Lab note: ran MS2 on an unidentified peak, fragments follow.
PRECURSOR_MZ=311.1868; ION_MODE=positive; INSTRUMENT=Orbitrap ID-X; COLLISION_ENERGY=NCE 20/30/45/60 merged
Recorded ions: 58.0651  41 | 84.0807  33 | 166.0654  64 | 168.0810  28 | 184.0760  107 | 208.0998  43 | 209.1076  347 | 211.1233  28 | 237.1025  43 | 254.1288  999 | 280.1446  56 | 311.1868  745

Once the [M+H]+ adduct is accounted for, M = 311.1868 - 1.0073 = 310.1795 Da.
We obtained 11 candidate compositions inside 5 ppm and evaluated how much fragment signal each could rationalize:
C10H24ClFN8 -0.4 ppm, 71%
C18H22N4O +0.5 ppm, 100%
C8H20F2N10O +1.8 ppm, 100%
C10H26N6O3S +2.6 ppm, 66%
Rather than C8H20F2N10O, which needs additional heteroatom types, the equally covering C18H22N4O is selected (+0.5 ppm, RDBE 10).
The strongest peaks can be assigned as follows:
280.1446 C17H18N3O+, loss of methylamine (CH5N)
254.1288 C15H16N3O+, loss of C3H7N
237.1025 C15H13N2O+, loss of C3H10N2
209.1076 C14H13N2+, loss of C4H10N2O
208.0998 C14H12N2+, loss of C4H11N2O
166.0654 C12H8N+, loss of C6H15N3O
58.0651 C3H8N+, loss of C15H15N3O
Each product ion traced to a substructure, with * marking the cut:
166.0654 *c1cc(-c2ccccc2C)c(*)cn1
Confirmed: C1CN(c2cc(-c3ccccc3C)c(C(N)=O)cn2)CCN1C (C18H22N4O).
